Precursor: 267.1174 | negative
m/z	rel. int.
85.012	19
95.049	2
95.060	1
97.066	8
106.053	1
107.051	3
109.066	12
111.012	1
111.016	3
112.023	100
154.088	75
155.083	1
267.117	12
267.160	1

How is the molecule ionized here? [M-H]-. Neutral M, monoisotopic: 268.1245. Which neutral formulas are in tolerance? C13H20N2O2S (+0.5 ppm), C10H21FN2O3S (-3.8 ppm), C10H19ClF2N4 (-7.3 ppm), C13H17FN2O3 (+8.8 ppm); 20 CHNOPSFCl formulas within 10 ppm. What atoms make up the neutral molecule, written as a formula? C13H20N2O2S. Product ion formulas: 154.088 C8H12NO2-; 112.023 C5H6NS-; 111.016 C5H5NS-; 109.066 C7H9O-; 97.066 C6H9O-; 85.012 C4H5S-. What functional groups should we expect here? alcohol; urea; thiophene. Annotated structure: Cc1ccc(NC(=O)NCC2CCCCC2O)s1. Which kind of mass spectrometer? Bruker timsTOF Pro 2. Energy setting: 20/40/60 eV combined. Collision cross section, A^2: 177.1.
